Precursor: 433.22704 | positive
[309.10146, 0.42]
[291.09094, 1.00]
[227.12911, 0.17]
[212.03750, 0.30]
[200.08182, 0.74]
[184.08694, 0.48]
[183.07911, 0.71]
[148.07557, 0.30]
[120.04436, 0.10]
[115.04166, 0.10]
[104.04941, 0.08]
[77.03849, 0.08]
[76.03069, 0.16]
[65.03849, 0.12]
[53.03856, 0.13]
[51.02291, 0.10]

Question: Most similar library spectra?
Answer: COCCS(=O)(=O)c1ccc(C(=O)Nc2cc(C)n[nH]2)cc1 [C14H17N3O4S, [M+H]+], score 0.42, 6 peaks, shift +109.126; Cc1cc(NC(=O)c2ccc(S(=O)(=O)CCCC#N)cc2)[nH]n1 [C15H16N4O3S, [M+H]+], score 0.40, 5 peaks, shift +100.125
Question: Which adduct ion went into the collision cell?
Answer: [M+H]+
Question: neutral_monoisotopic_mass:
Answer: 432.2195
Question: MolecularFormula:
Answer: C22H32N4O3S
Question: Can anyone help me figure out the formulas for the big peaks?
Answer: 309.10146 C13H17N4O3S+, 291.09094 C13H15N4O2S+, 212.03750 C9H10NO3S+, 200.08182 C11H10N3O+, 184.08694 C11H10N3+, 76.03069 C6H4+, 65.03849 C5H5+, 53.03856 C4H5+
Question: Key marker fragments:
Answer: 77.03849 = phenyl
Question: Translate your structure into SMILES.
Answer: CCN(C1CCCCC1)S(=O)(=O)c1ccc(C(=O)Nc2cc(C)nn2C(C)C)cc1
Question: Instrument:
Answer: Orbitrap ID-X, MSn scans merged into one pseudo-MS2
Question: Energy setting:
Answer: merged NCE 20/30/40/45/60
